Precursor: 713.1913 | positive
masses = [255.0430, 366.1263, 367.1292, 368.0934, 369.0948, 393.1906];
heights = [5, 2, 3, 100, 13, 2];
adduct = [2M+Na]+
formula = C18H16FNO5
precursor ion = C36H32F2N2NaO10+
smiles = O=C(O)C1COCCN1C(=O)c1ccc(Oc2cccc(F)c2)cc1
name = 4-[4-(3-fluorophenoxy)benzoyl]morpholine-3-carboxylic acid
instrument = Bruker timsTOF Pro 2
collision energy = 40 eV
ccs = 263.8
